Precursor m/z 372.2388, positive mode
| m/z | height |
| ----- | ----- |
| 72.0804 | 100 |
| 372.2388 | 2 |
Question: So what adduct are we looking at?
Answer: [M+H]+
Question: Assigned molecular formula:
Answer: C20H29N5O2
Question: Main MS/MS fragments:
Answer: 72.0804 C4H10N+
Question: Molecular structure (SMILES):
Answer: CCC(C)n1ncc(C(=O)Nc2ccnc(OCCN(C)C)c2)c1C1CC1
Question: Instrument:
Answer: Orbitrap ID-X
Question: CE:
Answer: NCE 15%
